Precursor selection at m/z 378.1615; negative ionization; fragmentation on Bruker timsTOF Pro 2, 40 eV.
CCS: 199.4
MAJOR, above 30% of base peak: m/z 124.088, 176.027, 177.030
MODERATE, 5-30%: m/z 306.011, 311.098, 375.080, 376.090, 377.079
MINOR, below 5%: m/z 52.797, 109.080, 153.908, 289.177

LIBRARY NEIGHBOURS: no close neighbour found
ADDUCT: [M+HCOO]-
CANDIDATE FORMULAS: C15H28ClN3OS (-2.6 ppm), C16H23N5OS (+2.9 ppm), C15H27NO5S (+6.9 ppm); 33 CHNOPSFCl formulas within 10 ppm
FORMULA: C16H23N5OS
SMILES: CCCn1cc(NC(=O)NCCN2CCc3sccc3C2)cn1
